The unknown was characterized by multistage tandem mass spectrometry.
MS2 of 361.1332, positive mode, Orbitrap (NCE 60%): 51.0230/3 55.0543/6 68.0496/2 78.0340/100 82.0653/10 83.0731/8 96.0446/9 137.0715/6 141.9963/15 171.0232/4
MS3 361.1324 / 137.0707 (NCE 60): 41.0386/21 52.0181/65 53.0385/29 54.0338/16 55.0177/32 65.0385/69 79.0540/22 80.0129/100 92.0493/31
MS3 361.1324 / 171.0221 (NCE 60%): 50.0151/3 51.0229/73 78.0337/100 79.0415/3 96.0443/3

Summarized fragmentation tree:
C17H21N4O3S+, minus C10H12N2O2S gives C7H9N2O+
C17H21N4O3S+, minus C11H14N2O gives C6H7N2O2S+
adduct	[M+H]+
formula	C17H20N4O3S
name	3-cyclopropyl-6-{[1-(pyridine-3-sulfonyl)pyrrolidin-3-yl]methoxy}pyridazine
smiles	O=S(=O)(c1cccnc1)N1CCC(COc2ccc(C3CC3)nn2)C1
